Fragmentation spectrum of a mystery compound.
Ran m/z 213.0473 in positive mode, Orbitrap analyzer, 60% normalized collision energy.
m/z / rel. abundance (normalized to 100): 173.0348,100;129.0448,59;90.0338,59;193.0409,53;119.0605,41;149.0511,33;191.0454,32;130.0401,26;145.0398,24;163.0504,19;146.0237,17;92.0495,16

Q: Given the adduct [M+H]+, what is the neutral mass? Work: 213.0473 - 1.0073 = 212.0400 Da.
A 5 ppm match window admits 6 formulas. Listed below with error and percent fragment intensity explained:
C10H10FO2P -1.0 ppm, 0%
C9H6F2N2O2 +1.4 ppm, 67%
C14H9Cl +3.5 ppm, 0%
C12H8N2S -3.8 ppm, 37%
m/z 193.0409: C9H6FN2O2+ (C9H6F2N2O2); unassigned (C12H8N2S).
Formula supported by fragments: C9H6F2N2O2, +1.4 ppm, RDBE 7.
Breaking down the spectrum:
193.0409 C9H6FN2O2+, loss of hydrogen fluoride (FH)
173.0348 C9H5N2O2+, loss of F2H2
163.0504 C8H7N2O2+, loss of CF2
149.0511 C8H6FN2+, loss of CHFO2
145.0398 C8H5N2O+, loss of CH2F2O
129.0448 C8H5N2+, loss of CH2F2O2
119.0605 C7H7N2+, loss of C2F2O2
Cleaved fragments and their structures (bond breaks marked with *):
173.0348 *C(*)c1nc2ccc(C(=O)O)cc2[nH]1
163.0504 *c1nc2ccc(C(=O)O)cc2[nH]1
145.0398 *C(=O)c1ccc2nc(*)[nH]c2c1
119.0605 *c1ccc2nc(*)[nH]c2c1
The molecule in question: 2-(difluoromethyl)-1H-1,3-benzodiazole-5-carboxylic acid (C9H6F2N2O2), SMILES O=C(O)c1ccc2nc(C(F)F)[nH]c2c1.
